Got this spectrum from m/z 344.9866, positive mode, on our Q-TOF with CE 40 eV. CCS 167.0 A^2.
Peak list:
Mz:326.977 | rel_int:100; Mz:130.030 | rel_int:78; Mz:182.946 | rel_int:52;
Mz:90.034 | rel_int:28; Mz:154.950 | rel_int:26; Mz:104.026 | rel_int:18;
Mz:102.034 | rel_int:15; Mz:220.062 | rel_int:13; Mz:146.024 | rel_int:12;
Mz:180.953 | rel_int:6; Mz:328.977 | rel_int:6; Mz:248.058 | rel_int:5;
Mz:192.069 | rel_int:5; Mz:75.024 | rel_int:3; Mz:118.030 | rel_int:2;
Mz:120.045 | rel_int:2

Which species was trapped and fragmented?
[M+H]+
Which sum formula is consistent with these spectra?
C15H9BrN2O3
Identify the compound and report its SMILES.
O=C(O)c1ccccc1-c1nnc(-c2ccc(Br)cc2)o1
